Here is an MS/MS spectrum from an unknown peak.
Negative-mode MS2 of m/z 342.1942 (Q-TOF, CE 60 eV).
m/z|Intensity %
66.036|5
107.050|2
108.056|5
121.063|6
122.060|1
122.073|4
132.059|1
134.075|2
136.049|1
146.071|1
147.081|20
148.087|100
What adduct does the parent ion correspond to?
[M-H]-
Elemental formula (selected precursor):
C18H24N5O2-
Neutral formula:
C18H25N5O2
RDBE:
9
Functional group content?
amide
Predicted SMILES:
Cc1cc(C(=O)NCC2CCC(c3nc(C4CC4)n[nH]3)O2)c(C)n1C
